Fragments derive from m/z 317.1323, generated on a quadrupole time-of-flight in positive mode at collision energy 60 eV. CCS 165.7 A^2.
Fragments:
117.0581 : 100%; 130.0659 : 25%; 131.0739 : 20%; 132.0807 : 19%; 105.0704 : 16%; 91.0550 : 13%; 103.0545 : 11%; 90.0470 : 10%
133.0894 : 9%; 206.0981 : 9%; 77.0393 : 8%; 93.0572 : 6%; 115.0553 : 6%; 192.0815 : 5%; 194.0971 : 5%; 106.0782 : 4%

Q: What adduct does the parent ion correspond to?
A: [M+H]+
Q: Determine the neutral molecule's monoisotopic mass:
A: 316.1245
Q: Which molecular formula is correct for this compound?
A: C17H20N2O2S
Q: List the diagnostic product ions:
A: 91.0550 = benzyl/tropylium; 77.0393 = phenyl
Q: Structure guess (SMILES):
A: CCS(=O)(=O)c1ccccc1NCc1ccc2c(c1)CNC2
Q: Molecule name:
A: N-[(2,3-dihydro-1H-isoindol-5-yl)methyl]-2-(ethanesulfonyl)aniline
